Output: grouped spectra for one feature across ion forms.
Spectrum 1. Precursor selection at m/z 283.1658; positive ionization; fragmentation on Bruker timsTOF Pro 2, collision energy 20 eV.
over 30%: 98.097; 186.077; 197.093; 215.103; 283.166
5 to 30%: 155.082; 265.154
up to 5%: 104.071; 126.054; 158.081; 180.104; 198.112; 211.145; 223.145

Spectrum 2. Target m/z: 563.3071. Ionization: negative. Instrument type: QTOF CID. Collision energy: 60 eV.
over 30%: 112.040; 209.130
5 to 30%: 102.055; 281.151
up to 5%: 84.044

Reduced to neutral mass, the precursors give 282.1585 from 283.1658 as [M+H]+, 282.1572 from 563.3071 as [2M-H]-.
Composition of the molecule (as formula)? C14H22N2O4
Peak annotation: from the [M+H]+ precursor, 215.103 C9H15N2O4+; 197.093 C9H13N2O3+; 186.077 C8H12NO4+; 155.082 C7H11N2O2+; 98.097 C6H12N+
2D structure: C1CCC(N2CC(C(=O)N(C)CCC(=O)O)CC2=O)C1
